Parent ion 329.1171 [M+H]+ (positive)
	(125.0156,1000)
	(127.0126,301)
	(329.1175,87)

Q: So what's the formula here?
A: C17H17ClN4O
Q: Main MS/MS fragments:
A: 125.0156 C7H6Cl+
Q: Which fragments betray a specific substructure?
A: 125.0156 = chlorobenzyl
Q: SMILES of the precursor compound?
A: CC1CC(C#N)(C(=O)Nc2cnn(Cc3ccc(Cl)cc3)c2)C1
Q: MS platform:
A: Bruker timsTOF Pro 2
Q: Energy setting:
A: 20 eV
Q: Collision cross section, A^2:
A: 190.3
